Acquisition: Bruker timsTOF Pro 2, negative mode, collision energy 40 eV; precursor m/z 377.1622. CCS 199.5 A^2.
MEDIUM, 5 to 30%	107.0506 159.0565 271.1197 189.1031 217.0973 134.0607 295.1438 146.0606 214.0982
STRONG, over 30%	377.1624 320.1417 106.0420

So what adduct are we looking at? [M-H]-. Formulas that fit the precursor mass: C21H22N4O3 (+0.8 ppm), C19H24F2N4S (+1.3 ppm), C11H20F2N10O3 (+1.8 ppm), C15H28Cl2N6O (-1.8 ppm), C12H29Cl2FN6O2 (-4.8 ppm); 86 CHNOPSFCl formulas within 10 ppm. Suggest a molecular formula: C21H22N4O3. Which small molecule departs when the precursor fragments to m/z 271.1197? C7H6O. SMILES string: Cc1nnc(-c2cccc(C(=O)N3CCN(Cc4cccc(O)c4)CC3)c2)o1.
